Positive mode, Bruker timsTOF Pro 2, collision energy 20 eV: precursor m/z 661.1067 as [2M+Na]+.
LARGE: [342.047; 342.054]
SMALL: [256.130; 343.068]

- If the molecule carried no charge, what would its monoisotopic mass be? 319.0602
- What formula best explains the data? C12H12F3N3O2S
